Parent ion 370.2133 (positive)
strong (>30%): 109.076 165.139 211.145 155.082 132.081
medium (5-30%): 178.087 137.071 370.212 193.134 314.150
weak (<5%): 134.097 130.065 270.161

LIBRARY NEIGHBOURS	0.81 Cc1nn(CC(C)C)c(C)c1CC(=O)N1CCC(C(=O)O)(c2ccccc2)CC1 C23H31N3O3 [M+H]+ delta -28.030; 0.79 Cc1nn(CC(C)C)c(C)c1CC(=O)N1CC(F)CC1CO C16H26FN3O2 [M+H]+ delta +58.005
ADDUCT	[M+H]+
FORMULA	C21H27N3O3
FRAGMENTS	178.087 C10H12NO2+; 165.139 C10H17N2+; 137.071 C7H9N2O+; 132.081 C9H10N+; 109.076 C6H9N2+
SMILES	c1ccc2c(c1)CC(C(=O)O)N(C(=O)Cc1c(C)nn(CC(C)C)c1C)C2
INSTRUMENT	Bruker timsTOF Pro 2
COLLISION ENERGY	40 eV
CCS	195.0
